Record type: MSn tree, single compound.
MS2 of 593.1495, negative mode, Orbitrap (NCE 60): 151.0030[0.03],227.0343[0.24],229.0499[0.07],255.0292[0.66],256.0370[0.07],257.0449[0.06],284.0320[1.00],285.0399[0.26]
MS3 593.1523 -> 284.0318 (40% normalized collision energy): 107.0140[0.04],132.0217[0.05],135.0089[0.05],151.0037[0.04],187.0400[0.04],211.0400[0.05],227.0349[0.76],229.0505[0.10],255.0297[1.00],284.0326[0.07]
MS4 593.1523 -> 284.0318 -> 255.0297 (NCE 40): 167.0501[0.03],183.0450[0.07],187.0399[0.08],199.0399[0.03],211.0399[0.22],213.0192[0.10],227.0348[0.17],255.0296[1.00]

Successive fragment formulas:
C27H29O15- -(C12H21O9)-> C15H8O6- -(CHO)-> C14H7O5-
What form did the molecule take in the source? [M-H]-. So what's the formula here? C27H30O15. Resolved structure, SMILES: CC1OC(OCC2OC(Oc3c(-c4ccc(O)cc4)oc4cc(O)cc(O)c4c3=O)C(O)C(O)C2O)C(O)C(O)C1O. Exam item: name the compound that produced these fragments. Kaempferol 3-robinobioside. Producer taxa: Ginkgo biloba, Camellia sinensis, Prunus avium and 135 more.
